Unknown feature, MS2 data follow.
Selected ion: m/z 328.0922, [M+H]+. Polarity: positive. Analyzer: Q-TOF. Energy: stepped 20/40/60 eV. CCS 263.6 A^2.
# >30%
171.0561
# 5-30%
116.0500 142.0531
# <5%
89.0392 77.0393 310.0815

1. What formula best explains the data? C17H14FN3OS
2. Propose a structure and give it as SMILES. CSc1ccc(NC(=O)c2ccn(-c3ccccc3)n2)cc1F
